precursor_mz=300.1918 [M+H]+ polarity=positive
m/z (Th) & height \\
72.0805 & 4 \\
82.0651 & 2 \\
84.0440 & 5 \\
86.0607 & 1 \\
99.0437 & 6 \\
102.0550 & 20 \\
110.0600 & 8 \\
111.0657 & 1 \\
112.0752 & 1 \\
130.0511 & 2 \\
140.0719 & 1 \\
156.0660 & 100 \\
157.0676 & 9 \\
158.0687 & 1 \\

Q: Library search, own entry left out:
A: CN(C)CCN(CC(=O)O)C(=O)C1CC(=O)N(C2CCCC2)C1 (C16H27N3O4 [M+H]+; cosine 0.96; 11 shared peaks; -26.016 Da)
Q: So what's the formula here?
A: C14H25N3O4
Q: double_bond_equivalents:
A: 4
Q: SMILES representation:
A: CC(C)N1CC(C(=O)N(CCN(C)C)CC(=O)O)CC1=O
Q: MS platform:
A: Bruker timsTOF Pro 2
Q: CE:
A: 60 eV
Q: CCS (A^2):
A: 169.2
